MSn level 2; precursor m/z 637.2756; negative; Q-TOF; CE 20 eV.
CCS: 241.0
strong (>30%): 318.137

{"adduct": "[2M-H]-", "formula": "C17H21NO5", "fragments": "318.137 C17H20NO5-", "rdbe": "8"}
